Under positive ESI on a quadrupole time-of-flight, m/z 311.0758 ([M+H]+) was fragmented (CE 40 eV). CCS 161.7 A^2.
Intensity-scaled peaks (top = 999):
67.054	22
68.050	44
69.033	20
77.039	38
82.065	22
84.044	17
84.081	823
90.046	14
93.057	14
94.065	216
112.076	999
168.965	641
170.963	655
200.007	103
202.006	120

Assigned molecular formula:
C14H19BrN2O
Molecular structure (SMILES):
CN(Cc1ccccc1Br)C(=O)C1CCNCC1
